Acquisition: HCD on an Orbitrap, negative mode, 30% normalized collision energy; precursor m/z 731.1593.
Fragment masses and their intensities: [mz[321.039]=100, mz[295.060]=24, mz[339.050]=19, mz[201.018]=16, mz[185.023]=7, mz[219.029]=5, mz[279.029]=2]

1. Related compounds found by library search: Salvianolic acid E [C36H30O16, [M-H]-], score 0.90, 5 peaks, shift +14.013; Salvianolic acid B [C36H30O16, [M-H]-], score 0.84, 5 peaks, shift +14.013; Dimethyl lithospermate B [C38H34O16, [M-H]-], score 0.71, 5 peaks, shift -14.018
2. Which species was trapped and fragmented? [M-H]-
3. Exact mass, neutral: 732.1690
4. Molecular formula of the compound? C37H32O16
5. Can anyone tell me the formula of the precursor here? C37H31O16-
6. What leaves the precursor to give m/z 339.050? C19H20O9
7. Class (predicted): Phenylpropanoids and polyketides > 2-arylbenzofuran flavonoids
8. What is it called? 9'-Methyl lithospermate B
9. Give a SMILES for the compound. COC(=O)C(Cc1ccc(O)c(O)c1)OC(=O)C=Cc1ccc(O)c2c1C(C(=O)OC(Cc1ccc(O)c(O)c1)C(=O)O)C(c1ccc(O)c(O)c1)O2
